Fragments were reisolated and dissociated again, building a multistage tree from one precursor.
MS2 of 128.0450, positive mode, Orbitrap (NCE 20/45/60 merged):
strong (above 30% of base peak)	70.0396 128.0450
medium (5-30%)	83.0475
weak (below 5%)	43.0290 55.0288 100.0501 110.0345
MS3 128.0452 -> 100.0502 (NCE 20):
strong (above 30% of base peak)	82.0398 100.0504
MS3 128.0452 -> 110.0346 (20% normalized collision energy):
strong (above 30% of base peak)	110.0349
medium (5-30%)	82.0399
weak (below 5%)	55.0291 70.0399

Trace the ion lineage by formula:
C4H6N3O2+ -(CO)-> C3H6N3O+
C4H6N3O2+ -(H2O)-> C4H4N3O+
1. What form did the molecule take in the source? [M+H]+
2. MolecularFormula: C4H5N3O2
3. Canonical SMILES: O=C(O)Cn1cnnc1
